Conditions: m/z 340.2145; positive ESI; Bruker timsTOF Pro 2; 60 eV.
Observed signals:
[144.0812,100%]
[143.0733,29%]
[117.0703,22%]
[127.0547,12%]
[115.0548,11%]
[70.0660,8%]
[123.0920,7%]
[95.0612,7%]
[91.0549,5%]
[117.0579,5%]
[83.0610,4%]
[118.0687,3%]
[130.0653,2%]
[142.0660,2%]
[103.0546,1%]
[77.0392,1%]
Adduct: [M+H]+. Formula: C19H25N5O. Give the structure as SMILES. Cc1cnn(CC(C)NCC(=O)NCCc2c[nH]c3ccccc23)c1.
